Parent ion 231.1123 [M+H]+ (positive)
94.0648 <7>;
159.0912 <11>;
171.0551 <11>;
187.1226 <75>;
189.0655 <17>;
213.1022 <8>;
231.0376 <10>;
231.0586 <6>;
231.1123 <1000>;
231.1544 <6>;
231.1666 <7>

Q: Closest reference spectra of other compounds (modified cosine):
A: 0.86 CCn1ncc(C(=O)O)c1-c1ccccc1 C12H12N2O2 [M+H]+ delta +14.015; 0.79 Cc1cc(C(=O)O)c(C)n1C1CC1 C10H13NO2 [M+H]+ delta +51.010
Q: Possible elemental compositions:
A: C8H15ClN6 (+1.5 ppm), C13H14N2O2 (-2.2 ppm), C8H14F4N2O (+3.5 ppm), C6H11FN8O (+4.5 ppm); 6 CHNOPSFCl formulas within 5 ppm
Q: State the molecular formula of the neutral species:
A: C13H14N2O2
Q: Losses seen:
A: CO2 (carbon dioxide) to 187.1226
Q: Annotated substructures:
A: carboxylic acid; benzene ring; pyrazole
Q: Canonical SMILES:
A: CCc1c(C(=O)O)cnn1-c1ccc(C)cc1
Q: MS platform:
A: Orbitrap ID-X
Q: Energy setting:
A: 20% (normalized)
